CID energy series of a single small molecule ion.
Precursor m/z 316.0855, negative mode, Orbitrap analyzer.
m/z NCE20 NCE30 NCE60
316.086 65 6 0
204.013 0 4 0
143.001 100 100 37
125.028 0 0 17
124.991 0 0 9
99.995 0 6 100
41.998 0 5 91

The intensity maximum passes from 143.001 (C5H4ClN2O-) at low energy to 99.995 (C4H3ClN-) at high energy.
{"adduct": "[M-H]-", "fragments": "143.001 C5H4ClN2O-, 125.028 C9H3N-, 99.995 C4H3ClN-, 41.998 CNO-", "formula": "C16H16ClN3O2", "smiles": "O=C1CCC(NC(=O)c2cc(Cl)c[nH]2)C(c2ccccc2)N1"}
